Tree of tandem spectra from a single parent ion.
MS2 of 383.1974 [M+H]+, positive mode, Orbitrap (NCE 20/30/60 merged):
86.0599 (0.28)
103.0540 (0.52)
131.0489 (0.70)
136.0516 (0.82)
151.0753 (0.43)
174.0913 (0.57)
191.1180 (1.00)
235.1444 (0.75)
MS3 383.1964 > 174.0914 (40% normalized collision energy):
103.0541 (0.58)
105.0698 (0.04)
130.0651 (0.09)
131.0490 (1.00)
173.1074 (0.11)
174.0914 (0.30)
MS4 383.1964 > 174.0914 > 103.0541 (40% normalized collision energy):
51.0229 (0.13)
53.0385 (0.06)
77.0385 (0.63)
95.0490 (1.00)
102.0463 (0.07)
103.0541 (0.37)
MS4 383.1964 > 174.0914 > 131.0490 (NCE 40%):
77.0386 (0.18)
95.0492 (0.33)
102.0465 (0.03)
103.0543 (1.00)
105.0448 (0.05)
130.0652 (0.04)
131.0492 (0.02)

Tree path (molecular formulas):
C22H27N2O4+ -(C11H15NO3)-> C11H12NO+ -(C3H5NO)-> C8H7+
C22H27N2O4+ -(C11H15NO3)-> C11H12NO+ -(C2H5N)-> C9H7O+
MolecularFormula: C22H26N2O4. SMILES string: c1cccc(C2CC(=O)NCCN2C(=O)CCc2cccc(OC)c2OC)c1.
